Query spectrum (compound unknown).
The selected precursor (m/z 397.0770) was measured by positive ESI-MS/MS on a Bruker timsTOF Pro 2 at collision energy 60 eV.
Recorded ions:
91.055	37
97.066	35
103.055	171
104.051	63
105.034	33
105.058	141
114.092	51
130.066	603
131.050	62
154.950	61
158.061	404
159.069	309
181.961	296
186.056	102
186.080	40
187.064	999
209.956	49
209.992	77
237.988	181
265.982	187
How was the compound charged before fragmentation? [M+H]+
Which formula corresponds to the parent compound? C17H21BrN2O4
Known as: 4-{[1-(2-bromophenyl)-2-oxopyrrolidin-3-yl]formamido}-4-methylpentanoic acid
Translate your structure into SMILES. CC(C)(CCC(=O)O)NC(=O)C1CCN(c2ccccc2Br)C1=O
